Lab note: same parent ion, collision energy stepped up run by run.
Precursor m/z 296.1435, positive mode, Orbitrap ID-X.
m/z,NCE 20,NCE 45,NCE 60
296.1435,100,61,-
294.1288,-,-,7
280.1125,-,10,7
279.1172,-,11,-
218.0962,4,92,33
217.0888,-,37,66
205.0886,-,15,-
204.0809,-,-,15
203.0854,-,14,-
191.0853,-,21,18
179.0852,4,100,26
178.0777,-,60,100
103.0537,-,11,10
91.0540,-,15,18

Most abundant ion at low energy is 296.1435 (C22H18N+); at high energy it is 178.0777 (C14H10+).
Adduct: [M+H-H2O]+
Fragments: 279.1172 C22H15+, 218.0962 C16H12N+, 217.0888 C16H11N+, 203.0854 C16H11+, 179.0852 C14H11+, 178.0777 C14H10+, 103.0537 C8H7+, 91.0540 C7H7+
Formula: C22H19NO
Smiles: OC(Cc1c[nH]c2ccccc12)(c1ccccc1)c1ccccc1
Name: 2-(1H-indol-3-yl)-1,1-diphenylethanol
